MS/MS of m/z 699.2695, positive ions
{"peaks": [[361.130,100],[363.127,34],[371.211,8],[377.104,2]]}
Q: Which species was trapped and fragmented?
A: [2M+Na]+
Q: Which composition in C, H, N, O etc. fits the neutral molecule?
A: C17H23ClN2O3
Q: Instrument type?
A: Bruker timsTOF Pro 2
Q: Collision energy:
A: 20 eV
Q: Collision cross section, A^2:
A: 262.7
